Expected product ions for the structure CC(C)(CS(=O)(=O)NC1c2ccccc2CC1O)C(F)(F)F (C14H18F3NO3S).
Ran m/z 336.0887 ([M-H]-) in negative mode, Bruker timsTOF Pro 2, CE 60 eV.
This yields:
High [above 30% of base peak]: 63.964 [O2S-] / 78.974 [HNO2S-]
Mid [5-30%]: 88.000 / 134.028 [C4H8NO2S-] / 144.045 / 168.057 / 187.024 / 189.021 [C5H8F3O2S-] / 204.030
Low [below 5%]: 89.014 / 120.032 / 142.030 / 159.016 / 171.010 [C5H6F3OS-] / 188.017 [C10H6NOS-] / 188.022 / 188.028
